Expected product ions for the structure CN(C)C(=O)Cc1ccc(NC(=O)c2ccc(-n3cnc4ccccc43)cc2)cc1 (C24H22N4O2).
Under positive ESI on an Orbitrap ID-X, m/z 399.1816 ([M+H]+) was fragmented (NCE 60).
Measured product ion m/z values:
46.065:19[C2H8N+] 106.065:10[C7H8N+] 166.065:3[C12H8N+] 192.068:4[C13H8N2+] 193.076:40[C13H9N2+] 194.084:61[C13H10N2+] 221.071:100[C14H9N2O+] 226.074:4
